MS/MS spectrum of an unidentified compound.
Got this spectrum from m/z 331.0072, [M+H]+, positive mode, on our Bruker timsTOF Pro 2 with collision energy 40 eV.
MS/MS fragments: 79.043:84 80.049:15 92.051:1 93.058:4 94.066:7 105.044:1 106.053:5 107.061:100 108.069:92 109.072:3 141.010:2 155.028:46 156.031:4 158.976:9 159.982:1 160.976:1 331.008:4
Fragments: 158.976 C7H5Cl2+; 155.028 C6H7N2OS+; 108.069 C6H8N2+; 106.053 C6H6N2+; 94.066 C6H8N+; 93.058 C6H7N+; 79.043 C5H5N+
Formula: C13H12Cl2N2O2S
Rdbe: 8
Smiles: O=S(=O)(Cc1ccc(Cl)c(Cl)c1)NCc1cccnc1
Name: 1-(3,4-dichlorophenyl)-N-[(pyridin-3-yl)methyl]methanesulfonamide
